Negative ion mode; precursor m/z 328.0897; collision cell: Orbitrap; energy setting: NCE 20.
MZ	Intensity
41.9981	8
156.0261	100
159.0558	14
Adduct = [M-H]-
Neutral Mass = 329.0976
Formula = C17H13F2N3O2
Smiles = O=C(NCCc1nnc(-c2ccccc2)o1)c1ccc(F)c(F)c1
